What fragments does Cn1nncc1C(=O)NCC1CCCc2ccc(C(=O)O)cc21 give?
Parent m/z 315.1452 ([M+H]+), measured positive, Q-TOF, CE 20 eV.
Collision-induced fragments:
172.1129 12
200.1080 17
212.1074 10
213.1394 25
214.0872 8
224.1079 17
226.1211 6
228.1026 9
241.1341 28
269.1291 37
297.1350 100
315.1457 62
